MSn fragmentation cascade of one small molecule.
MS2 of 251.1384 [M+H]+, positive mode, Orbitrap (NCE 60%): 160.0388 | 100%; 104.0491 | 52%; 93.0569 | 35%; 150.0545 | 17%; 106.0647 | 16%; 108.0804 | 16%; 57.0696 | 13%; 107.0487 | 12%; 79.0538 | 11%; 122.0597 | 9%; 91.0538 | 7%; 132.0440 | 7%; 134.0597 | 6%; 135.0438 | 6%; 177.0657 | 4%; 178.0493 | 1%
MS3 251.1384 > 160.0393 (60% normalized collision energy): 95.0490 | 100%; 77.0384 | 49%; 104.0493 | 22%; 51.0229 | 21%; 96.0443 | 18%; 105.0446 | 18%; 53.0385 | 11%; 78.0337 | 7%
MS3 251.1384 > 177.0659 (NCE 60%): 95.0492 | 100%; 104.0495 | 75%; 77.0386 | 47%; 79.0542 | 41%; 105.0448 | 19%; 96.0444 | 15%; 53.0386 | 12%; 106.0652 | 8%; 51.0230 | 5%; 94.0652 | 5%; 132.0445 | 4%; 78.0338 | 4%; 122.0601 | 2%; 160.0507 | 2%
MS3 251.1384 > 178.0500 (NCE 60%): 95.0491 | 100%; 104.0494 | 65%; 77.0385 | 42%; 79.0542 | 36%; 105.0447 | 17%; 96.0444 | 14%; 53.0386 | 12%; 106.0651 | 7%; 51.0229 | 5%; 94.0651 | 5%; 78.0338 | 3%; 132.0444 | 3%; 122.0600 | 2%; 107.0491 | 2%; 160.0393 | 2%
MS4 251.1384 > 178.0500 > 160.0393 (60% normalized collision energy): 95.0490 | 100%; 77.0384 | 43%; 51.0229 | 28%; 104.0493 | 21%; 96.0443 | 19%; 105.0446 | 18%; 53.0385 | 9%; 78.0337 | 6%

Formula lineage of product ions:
C13H19N2O3+ -(C4H13NO)-> C9H6NO2+
C13H19N2O3+ -(C4H10O)-> C9H9N2O2+
C13H19N2O3+ -(C4H11N)-> C9H8NO3+ -(H2O)-> C9H6NO2+
Formula: C13H18N2O3
Smiles: Cc1ccc(C(=O)O)cc1NC(=O)NC(C)(C)C
